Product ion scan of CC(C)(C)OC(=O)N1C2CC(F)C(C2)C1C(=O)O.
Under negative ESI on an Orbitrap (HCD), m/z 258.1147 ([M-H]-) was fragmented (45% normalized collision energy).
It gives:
{158.0614, 100}
{138.0553, 98}
{92.0499, 12}
{164.0341, 11}
{258.1140, 10}
{73.0654, 7}
